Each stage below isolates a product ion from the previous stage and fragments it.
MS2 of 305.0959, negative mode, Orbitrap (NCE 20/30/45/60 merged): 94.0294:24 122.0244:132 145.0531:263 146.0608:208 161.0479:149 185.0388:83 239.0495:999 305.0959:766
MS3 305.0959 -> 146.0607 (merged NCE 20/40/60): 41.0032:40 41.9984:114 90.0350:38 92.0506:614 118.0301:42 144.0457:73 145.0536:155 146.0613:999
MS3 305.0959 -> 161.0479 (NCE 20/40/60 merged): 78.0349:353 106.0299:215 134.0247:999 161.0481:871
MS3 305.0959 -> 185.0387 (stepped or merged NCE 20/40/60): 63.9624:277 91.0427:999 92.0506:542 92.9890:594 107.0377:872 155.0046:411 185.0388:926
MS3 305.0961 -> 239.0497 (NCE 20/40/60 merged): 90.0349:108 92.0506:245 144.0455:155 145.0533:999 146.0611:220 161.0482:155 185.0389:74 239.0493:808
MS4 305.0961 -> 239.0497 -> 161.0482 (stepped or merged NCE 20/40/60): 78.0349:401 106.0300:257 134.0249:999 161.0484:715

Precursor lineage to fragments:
C15H17N2O3S- -(C6H9NO2S)-> C9H8NO-
C15H17N2O3S- -(C8H8O)-> C7H9N2O2S-
C15H17N2O3S- -(C5H6)-> C10H11N2O3S-
{"adduct": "[M-H]-", "formula": "C15H18N2O3S", "smiles": "C12C=CC(C1)CC2C(=O)Nc1ccc(S(=O)(=O)NC)cc1"}
